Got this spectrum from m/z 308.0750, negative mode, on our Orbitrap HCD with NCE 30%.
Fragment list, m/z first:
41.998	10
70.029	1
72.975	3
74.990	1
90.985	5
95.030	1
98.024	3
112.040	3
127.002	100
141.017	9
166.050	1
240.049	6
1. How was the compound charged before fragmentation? [M-H]-
2. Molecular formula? C15H16FNO3S
3. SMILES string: CC(O)(CNC(=O)CSc1ccc(F)cc1)c1ccco1
